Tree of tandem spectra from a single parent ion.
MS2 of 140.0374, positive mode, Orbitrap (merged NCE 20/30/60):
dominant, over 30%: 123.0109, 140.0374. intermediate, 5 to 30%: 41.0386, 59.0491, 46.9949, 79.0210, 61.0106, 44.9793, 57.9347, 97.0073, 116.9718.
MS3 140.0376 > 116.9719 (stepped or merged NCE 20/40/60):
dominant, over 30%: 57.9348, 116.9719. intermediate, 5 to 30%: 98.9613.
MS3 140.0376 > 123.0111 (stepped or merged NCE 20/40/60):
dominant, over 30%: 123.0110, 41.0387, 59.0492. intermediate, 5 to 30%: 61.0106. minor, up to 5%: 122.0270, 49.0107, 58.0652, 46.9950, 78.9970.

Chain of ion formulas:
C3H10NO3S+ -(H3N)-> C3H7O3S+
Give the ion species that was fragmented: [M+H]+
Predicted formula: C3H9NO3S
Which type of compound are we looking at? Organosulfonic acids and derivatives
Best-matching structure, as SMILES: NCCCS(=O)(=O)O
Known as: 3-Amino-1-propanesulfonic acid
